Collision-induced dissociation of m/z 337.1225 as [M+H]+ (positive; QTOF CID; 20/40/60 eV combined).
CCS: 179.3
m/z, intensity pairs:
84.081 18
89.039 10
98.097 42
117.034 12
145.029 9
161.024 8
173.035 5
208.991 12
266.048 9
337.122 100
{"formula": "C16H20N2O4S", "smiles": "CN(CCN1CCCC1)S(=O)(=O)c1ccc2oc(=O)ccc2c1", "name": "N-methyl-2-oxo-N-[2-(pyrrolidin-1-yl)ethyl]-2H-chromene-6-sulfonamide"}
